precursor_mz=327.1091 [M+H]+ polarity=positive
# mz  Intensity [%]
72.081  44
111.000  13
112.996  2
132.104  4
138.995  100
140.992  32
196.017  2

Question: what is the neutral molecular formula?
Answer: C15H19ClN2O4
Question: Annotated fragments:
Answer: 138.995 C7H4ClO+; 132.104 C6H14NO2+; 111.000 C6H4Cl+; 72.081 C4H10N+
Question: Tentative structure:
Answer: CCC(C)(NC(=O)CNC(=O)c1cccc(Cl)c1)C(=O)OC
Question: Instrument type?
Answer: Bruker timsTOF Pro 2
Question: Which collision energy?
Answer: 40 eV
Question: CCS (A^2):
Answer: 179.9
